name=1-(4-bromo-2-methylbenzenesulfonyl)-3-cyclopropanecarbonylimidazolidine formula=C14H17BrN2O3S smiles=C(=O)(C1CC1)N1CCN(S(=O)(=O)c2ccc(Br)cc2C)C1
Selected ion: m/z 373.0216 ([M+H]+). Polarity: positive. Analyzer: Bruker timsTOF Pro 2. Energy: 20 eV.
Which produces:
strong (>30%): 112.0761 [C6H10NO+] 304.9957 [C10H14BrN2O2S+]
medium (5-30%): 69.0343 [C4H5O+] 123.0919 [C7H11N2+] 373.0223 [C14H18BrN2O3S+]
